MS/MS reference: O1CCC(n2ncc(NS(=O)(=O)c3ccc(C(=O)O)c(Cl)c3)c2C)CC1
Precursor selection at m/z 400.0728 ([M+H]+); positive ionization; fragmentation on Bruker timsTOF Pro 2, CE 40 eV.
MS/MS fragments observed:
85.0658 15
96.0564 46
97.0642 27
109.0644 11
151.1116 6
154.9905 4
181.1208 7
202.9574 71
234.0435 14
298.0054 38
316.0167 100
328.0165 65
Ion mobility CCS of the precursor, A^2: 190.1
